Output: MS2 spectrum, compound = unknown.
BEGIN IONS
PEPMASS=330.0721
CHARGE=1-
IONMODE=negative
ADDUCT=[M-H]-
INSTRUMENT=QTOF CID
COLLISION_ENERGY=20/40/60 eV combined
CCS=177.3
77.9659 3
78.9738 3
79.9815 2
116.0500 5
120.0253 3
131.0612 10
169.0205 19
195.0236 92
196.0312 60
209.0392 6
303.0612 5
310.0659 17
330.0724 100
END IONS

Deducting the [M-H]- adduct from the precursor gives 330.0721 + 1.0073 = 331.0794 Da.
Candidate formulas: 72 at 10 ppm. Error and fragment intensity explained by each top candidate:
C14H8F3N7 +0.1 ppm, 96%
C16H14FN3O2S +0.9 ppm, 100%
C9H14FN9S2 -1.2 ppm, 96%
C15H19ClFNO2S -4.6 ppm, 95%
C9H11F2N9OS +5.6 ppm, 96%
C14H8F3N7 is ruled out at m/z 77.9659, a fragment that C16H14FN3O2S explains as NO2S-.
C16H14FN3O2S (+0.9 ppm, RDBE 11) gives the best fit to the product ions.
Fragment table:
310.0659 C16H12N3O2S-, loss of hydrogen fluoride (FH)
303.0612 C15H12FN2O2S-, loss of hydrogen cyanide (CHN)
209.0392 C9H9N2O2S-, loss of C7H4FN
195.0236 C8H7N2O2S-, loss of C8H6FN
131.0612 C8H7N2-, loss of C8H6FNO2S
Fragment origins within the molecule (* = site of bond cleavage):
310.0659 *c1ccc(CN2CCc3ccc(S(N)(=O)=O)cc32)c(C#N)c1
303.0612 *c1cc(F)ccc1CN1CCc2ccc(S(N)(=O)=O)cc21
209.0392 *CN1CCc2ccc(S(N)(=O)=O)cc21
195.0236 *N1CCc2ccc(S(N)(=O)=O)cc21
Solution: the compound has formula C16H14FN3O2S and SMILES N#Cc1cc(F)ccc1CN1CCc2ccc(S(N)(=O)=O)cc21.
